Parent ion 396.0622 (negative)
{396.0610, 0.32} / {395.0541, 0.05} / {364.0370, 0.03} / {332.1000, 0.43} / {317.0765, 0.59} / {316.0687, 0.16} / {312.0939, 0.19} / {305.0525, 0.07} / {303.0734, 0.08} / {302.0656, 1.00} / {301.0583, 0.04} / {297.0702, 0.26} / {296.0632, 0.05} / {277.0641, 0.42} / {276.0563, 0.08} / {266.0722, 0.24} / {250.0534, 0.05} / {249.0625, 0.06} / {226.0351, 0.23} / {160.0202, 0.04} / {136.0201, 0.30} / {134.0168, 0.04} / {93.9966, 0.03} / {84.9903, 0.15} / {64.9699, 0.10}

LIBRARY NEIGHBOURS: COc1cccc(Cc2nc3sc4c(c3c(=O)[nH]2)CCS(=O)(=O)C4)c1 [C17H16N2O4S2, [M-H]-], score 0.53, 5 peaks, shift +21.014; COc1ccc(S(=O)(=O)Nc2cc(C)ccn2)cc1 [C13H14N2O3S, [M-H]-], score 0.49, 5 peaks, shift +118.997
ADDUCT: [M-H]-
NEUTRAL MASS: 397.0708
FORMULA: C17H14F3N3O3S
FRAGMENTS: 364.0370 C16H9F3N3O2S-, 303.0734 C16H10F3N2O-, 301.0583 C16H8F3N2O-, 64.9699 HO2S-
NEUTRAL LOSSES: CH4O (methanol) to 364.0370
CLASS: Azoles / Pyrazoles
SMILES: c1cc(S(N)(=O)=O)ccc1-n1nc(C(F)F)cc1-c1ccc(OC)c(F)c1
NAME: Deracoxib
INSTRUMENT: Orbitrap ID-X
COLLISION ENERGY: NCE 45
